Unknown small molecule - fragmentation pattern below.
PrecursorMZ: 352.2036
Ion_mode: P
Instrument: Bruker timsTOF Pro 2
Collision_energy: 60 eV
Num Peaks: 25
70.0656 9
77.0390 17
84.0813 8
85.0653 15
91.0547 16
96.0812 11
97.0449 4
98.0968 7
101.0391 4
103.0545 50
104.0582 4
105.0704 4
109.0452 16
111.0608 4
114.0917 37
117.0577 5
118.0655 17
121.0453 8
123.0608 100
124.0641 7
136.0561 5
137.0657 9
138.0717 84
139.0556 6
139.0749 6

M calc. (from [M+H]+): 352.2036 - 1.0073 = 351.1963 Da
31 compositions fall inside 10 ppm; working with C18H26FN3O3 (+1.4 ppm; RDBE 7).
Main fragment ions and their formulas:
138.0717 C8H9FN+, loss of C10H18N2O3
123.0608 C8H8F+, loss of C10H19N3O3
118.0655 C8H8N+, loss of C10H19FN2O3
114.0917 C6H12NO+, loss of C12H15FN2O2
109.0452 C7H6F+, loss of C11H21N3O3; fluorobenzyl
103.0545 C8H7+, loss of C10H20FN3O3
77.0390 C6H5+, loss of C12H22FN3O3; phenyl
Output: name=N-({3-[(dimethylamino)methyl]-4-fluorophenyl}methyl)-2-(3-hydroxy-2-oxoazepan-1-yl)acetamide; formula=C18H26FN3O3; smiles=CN(C)Cc1cc(CNC(=O)CN2CCCCC(O)C2=O)ccc1F
